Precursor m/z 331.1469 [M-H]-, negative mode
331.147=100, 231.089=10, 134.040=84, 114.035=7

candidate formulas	C18H21FN2O3 (+1.7 ppm), C13H21F5N2O2 (+5.6 ppm), C16H18F2N6 (-5.8 ppm); 52 CHNOPSFCl formulas within 10 ppm
formula	C18H21FN2O3
smiles	O=C(NC1CCOC2(CCOCC2)C1)c1cc2cc(F)ccc2[nH]1
instrument	Bruker timsTOF Pro 2
collision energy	20/40/60 eV combined
ccs	204.3
